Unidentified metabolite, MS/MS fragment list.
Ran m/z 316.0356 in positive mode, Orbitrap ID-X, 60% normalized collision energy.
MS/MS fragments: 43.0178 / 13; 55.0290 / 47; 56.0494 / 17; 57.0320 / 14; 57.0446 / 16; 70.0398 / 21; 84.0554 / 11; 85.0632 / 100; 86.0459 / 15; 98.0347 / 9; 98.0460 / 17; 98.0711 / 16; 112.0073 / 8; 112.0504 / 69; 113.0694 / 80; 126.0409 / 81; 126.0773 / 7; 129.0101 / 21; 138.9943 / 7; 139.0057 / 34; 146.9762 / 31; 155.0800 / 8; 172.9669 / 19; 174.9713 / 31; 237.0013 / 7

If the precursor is [M+H]+, then M = 316.0356 - 1.0073 = 315.0283 Da.
How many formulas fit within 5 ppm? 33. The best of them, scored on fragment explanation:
C9H7ClFN7O3 +0.1 ppm, 89%
C10H11ClN5O3P -1.5 ppm, 96%
C11H11Cl2N5O2 -2.1 ppm, 99%
Taking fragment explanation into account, C11H11Cl2N5O2 ranks highest (-2.1 ppm; RDBE 8).
Main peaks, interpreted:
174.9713 C7H5Cl2O+, loss of C4H7N5O
146.9762 C6H5Cl2+, loss of C5H7N5O2
129.0101 C6H6ClO+, loss of C5H6ClN5O
126.0409 C3H4N5O+, loss of C8H8Cl2O
113.0694 C3H7N5+, loss of C8H5Cl2O2
112.0073 C6H5Cl+, loss of C5H7ClN5O2
98.0460 C2H4N5+, loss of C9H8Cl2O2
86.0459 CH4N5+, loss of C10H8Cl2O2
43.0178 C2H3O+, loss of C9H9Cl2N5O
Proposed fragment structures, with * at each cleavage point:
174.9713 *COc1ccc(Cl)cc1Cl
146.9762 *c1ccc(Cl)cc1Cl
113.0694 *Nc1nnn(CC)n1
98.0460 *Cn1nnc(N*)n1
Our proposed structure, CCn1nnc(NC(=O)COc2ccc(Cl)cc2Cl)n1, matches the formula C11H11Cl2N5O2.
